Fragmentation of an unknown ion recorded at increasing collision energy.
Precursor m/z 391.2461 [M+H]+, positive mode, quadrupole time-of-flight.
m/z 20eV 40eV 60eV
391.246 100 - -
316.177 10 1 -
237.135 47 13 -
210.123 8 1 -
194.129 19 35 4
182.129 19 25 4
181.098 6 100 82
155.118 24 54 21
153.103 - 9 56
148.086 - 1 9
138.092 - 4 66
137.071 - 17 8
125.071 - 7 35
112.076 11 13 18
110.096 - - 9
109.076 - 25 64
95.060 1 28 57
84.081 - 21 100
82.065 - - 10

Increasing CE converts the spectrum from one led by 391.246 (C19H31N6O3+) to one led by 84.081 (C5H10N+).
formula	C19H30N6O3
smiles	c1c(C2C(CNC(=O)NC3CC4CCCCN4C3=O)OCCN2C)cnn1C
